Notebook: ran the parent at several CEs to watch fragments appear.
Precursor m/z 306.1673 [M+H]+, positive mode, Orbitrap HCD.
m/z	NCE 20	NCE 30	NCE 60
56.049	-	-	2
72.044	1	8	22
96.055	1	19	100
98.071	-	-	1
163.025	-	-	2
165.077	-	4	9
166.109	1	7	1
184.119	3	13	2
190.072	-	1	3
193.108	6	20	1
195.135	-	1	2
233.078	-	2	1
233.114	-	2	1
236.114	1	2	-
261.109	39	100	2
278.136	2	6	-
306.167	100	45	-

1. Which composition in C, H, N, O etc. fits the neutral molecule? C13H19N7O2
2. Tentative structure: CCOc1ccc(Oc2nc(N(C)C)nc(N(C)C)n2)nn1
